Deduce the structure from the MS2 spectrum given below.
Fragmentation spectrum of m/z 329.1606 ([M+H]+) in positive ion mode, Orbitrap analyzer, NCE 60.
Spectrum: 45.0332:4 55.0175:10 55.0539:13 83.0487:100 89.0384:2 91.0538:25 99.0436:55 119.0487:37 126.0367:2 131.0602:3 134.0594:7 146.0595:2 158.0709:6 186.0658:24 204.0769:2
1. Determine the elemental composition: C17H20N4O3
2. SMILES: O=C(c1cccc(Cn2cncn2)c1)N1CCC2(CC1)OCCO2
3. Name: 8-{3-[(1H-1,2,4-TRIAZOL-1-YL)METHYL]BENZOYL}-1,4-DIOXA-8-AZASPIRO[4.5]DECANE
